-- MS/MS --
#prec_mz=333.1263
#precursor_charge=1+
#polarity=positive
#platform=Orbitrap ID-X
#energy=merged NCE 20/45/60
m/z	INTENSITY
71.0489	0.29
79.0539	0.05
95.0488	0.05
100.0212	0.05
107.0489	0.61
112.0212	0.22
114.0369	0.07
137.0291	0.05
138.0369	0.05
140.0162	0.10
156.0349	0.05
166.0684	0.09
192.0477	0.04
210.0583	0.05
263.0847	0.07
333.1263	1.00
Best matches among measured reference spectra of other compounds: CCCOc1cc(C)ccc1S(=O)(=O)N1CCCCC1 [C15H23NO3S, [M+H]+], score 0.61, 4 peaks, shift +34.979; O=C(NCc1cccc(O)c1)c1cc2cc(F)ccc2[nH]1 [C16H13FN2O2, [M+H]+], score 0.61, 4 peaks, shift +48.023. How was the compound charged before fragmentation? [M+H]+. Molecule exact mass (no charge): 332.1195. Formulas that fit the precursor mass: C17H20N2O3S (-1.3 ppm), C12H20F4N2O2S (+2.6 ppm), C10H26ClN4O2PS (-3.7 ppm); 37 CHNOPSFCl formulas within 5 ppm. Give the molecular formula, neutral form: C17H20N2O3S. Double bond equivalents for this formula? 9. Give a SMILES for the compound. Cc1nc(C2CCCOC2)sc1C(=O)NCc1cccc(O)c1. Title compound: N-[(3-hydroxyphenyl)methyl]-4-methyl-2-(oxan-3-yl)-1,3-thiazole-5-carboxamide.
